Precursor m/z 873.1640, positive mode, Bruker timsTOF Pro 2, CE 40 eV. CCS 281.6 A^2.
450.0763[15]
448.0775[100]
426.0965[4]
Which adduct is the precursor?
[2M+Na]+
What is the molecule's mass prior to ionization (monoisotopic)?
425.0868
So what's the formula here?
C21H19N3O3S2
